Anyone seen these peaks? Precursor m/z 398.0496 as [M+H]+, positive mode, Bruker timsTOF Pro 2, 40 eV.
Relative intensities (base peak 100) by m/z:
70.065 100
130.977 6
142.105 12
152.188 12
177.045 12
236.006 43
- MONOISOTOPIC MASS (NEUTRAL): 397.0426
- Identify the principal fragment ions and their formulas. 236.006 C11H11BrN+, 177.045 C12H5N2+
- Candidate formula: C19H16BrN3O2
- What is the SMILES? Cn1c(C(=O)Nc2ccccc2C(N)=O)ccc1-c1ccccc1Br
- Compound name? 5-(2-bromophenyl)-N-(2-carbamoylphenyl)-1-methyl-1H-pyrrole-2-carboxamide
